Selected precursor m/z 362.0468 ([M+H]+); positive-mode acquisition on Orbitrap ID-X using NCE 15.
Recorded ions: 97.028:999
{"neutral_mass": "361.0387", "precursor_ion": "C14H17ClNO6S+", "fragments": "97.028 C5H5O2+", "formula": "C14H16ClNO6S", "groups": "amide; methoxy; sulfonamide; benzene ring; aryl chloride", "smiles": "COCCOc1ccc(Cl)cc1S(=O)(=O)NC(=O)C1=COCC1"}
